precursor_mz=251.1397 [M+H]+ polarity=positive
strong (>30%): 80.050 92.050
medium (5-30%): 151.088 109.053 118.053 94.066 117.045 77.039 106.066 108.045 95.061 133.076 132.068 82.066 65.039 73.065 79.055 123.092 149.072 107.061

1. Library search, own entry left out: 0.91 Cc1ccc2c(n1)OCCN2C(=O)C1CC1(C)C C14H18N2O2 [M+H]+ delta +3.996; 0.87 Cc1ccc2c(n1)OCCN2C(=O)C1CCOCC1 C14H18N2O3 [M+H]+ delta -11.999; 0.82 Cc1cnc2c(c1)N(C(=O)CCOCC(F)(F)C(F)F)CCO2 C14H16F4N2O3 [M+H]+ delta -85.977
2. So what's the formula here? C13H18N2O3
3. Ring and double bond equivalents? 6
4. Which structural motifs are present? amide; methoxy; pyridine
5. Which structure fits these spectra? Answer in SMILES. N1(C(=O)C(CC)OC)CCOc2ncc(C)cc21
6. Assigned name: 2-methoxy-1-{7-methyl-1H,2H,3H-pyrido[2,3-b][1,4]oxazin-1-yl}butan-1-one
7. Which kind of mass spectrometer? Bruker timsTOF Pro 2
8. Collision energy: 60 eV
9. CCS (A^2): 156.0
